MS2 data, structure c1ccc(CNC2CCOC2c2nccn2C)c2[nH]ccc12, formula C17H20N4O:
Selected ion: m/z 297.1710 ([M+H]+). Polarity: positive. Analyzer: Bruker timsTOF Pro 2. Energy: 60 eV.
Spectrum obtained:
-----
add_peak(130.066, 100) = C9H8N+
add_peak(103.055, 26)
add_peak(123.091, 17) = C7H11N2+
add_peak(77.039, 12) = C6H5+
add_peak(150.102, 9) = C8H12N3+
add_peak(83.060, 9) = C4H7N2+
add_peak(95.061, 9) = C5H7N2+
add_peak(123.055, 5) = C6H7N2O+
-----
CCS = 162.9
